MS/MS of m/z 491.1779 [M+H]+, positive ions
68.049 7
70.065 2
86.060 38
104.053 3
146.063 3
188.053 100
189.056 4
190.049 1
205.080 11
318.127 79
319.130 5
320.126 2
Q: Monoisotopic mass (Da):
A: 490.1708
Q: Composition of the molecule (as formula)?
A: C23H30N4O4S2
Q: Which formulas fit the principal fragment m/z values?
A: 318.127 C16H20N3O2S+, 205.080 C11H13N2S+, 188.053 C11H10NS+, 146.063 C6H12NOS+, 104.053 C4H10NS+, 86.060 C4H8NO+, 68.049 C4H6N+
Q: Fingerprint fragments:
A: 70.065 = pyrrolinium (proline/pyrrolidine immonium)
Q: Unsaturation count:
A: 11
Q: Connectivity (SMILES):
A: CC(=O)NC(C(=O)N1CC(O)CC1C(=O)NCc1ccc(-c2scnc2C)cc1)C(C)(C)S
Q: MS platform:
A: Orbitrap ID-X
Q: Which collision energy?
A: merged NCE 15/20/60
